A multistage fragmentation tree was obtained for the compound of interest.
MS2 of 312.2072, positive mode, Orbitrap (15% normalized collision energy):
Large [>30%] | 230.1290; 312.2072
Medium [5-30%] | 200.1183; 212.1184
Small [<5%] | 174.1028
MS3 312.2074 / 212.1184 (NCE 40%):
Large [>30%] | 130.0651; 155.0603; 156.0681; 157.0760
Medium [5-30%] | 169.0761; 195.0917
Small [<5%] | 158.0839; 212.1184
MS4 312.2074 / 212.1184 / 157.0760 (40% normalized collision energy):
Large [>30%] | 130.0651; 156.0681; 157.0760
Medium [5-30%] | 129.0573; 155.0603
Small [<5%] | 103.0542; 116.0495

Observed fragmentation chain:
C19H26N3O+, minus C6H12O gives C13H14N3+, minus C3H5N gives C10H9N2+
adduct	[M+H]+
formula	C19H25N3O
smiles	c1ccc(-n2ccnc2)c(CNC2CCOC3(CCCC3)C2)c1
